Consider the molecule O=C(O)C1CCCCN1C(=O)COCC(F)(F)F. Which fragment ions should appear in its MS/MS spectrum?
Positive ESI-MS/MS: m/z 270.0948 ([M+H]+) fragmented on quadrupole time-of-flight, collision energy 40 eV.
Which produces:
83.012 | 3 [C4H3O2+]; 84.082 | 100 [C5H10N+]; 98.098 | 3 [C6H12N+]; 113.022 | 82 [C3H4F3O+]; 114.092 | 10 [C6H12NO+]; 142.087 | 4 [C7H12NO2+]; 196.095 | 49 [C8H13F3NO+]; 224.091 | 4 [C9H13F3NO2+]
